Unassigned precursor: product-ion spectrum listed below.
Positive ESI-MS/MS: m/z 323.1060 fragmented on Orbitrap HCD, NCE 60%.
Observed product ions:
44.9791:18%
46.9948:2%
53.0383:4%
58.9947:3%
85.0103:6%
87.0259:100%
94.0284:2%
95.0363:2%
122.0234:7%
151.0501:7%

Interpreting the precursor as [M+H]+ gives M = 323.1060 - 1.0073, i.e. 322.0987 Da.
A 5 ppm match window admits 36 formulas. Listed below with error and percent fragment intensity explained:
C15H18N2O4S 0.0 ppm, 100%
C13H20F2N2OS2 +0.7 ppm, 91%
C10H19ClN6O2S +2.6 ppm, 100%
C9H19N6O3PS +3.2 ppm, 100%
C12H19FN2O5S -3.6 ppm, 100%
Coverage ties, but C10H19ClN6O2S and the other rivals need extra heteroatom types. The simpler C15H18N2O4S is right (0.0 ppm; RDBE 8).
Fragment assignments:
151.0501 C7H7N2O2+, loss of C8H12O2S
122.0234 C6H4NO2+, loss of C9H15NO2S
87.0259 C4H7S+, loss of C11H12N2O4
85.0103 C4H5S+, loss of C11H14N2O4
53.0383 C4H5+, loss of C11H14N2O4S
44.9791 CHS+, loss of C14H18N2O4
Assign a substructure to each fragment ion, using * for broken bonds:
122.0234 *Oc1cc(C(*)=O)ccn1
87.0259 *C1CCSC1
85.0103 *C1CCSC1
Note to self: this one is COC(=O)C1CN(C(=O)c2ccnc(OC3CCSC3)c2)C1, C15H18N2O4S.
Exact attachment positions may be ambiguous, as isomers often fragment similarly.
